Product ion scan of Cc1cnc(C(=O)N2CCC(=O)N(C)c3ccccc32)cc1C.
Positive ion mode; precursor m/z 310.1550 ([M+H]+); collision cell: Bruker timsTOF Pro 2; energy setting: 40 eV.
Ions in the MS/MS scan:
77.039=8
79.055=10
106.066=100
124.076=4
134.061=3
159.092=6
223.111=2
238.134=46
250.134=2
310.155=3
